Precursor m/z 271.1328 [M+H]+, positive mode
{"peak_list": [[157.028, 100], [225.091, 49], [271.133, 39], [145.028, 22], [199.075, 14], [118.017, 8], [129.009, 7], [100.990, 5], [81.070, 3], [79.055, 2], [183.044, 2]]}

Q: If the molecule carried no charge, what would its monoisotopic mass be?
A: 270.1247
Q: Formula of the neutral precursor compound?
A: C12H19ClN4O
Q: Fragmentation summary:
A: 225.091 C10H14ClN4+, 199.075 C8H12ClN4+, 157.028 C5H6ClN4+, 145.028 C4H6ClN4+, 81.070 C6H9+
Q: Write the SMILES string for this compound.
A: CCOC1CC(CCNc2ncnc(N)c2Cl)C1
Q: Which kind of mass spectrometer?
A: Bruker timsTOF Pro 2
Q: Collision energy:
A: stepped 20/40/60 eV
Q: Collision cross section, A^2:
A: 163.6
